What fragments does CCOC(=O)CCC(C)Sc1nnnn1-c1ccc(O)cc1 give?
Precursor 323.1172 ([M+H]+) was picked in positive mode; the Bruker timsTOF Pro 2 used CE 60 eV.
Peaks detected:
	peak 134.048 / 100
	peak 101.060 / 60 C5H9O2+
	peak 109.053 / 57
	peak 83.050 / 57 C5H7O+
	peak 80.050 / 11
	peak 79.042 / 9
	peak 167.028 / 9
	peak 108.044 / 8
CCS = 175.9
